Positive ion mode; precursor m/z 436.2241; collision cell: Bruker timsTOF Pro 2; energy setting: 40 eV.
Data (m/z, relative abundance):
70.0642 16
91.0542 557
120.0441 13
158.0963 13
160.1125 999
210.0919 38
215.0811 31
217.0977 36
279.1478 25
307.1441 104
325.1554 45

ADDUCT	[M+H]+
FORMULA	C25H29N3O4
FRAGMENTS	325.1554 C19H21N2O3+, 307.1441 C19H19N2O2+, 217.0977 C12H13N2O2+, 215.0811 C12H11N2O2+, 160.1125 C11H14N+, 91.0542 C7H7+
DIAGNOSTIC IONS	91.0542 = benzyl/tropylium
GROUPS	carboxylic acid; amide; tertiary amine; benzene ring; piperidine; pyrrolidine
SMILES	c1ccc(C(=O)N2CCCCC2C(=O)O)cc1NC(=O)C1CCCN1Cc1ccccc1
